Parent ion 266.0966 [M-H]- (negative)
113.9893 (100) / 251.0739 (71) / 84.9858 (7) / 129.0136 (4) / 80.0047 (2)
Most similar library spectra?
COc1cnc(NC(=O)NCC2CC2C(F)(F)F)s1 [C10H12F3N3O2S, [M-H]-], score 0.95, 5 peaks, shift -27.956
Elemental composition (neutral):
C12H17N3O2S
Interpreted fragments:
251.0739 C11H13N3O2S-; 129.0136 C4H5N2OS-; 113.9893 C3H2N2OS-; 84.9858 C2HN2S-
Q: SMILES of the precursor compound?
COc1cnc(NC(=O)NCC2CC=CCC2)s1
Instrument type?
Bruker timsTOF Pro 2
Which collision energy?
stepped 20/40/60 eV
CCS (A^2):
168.3
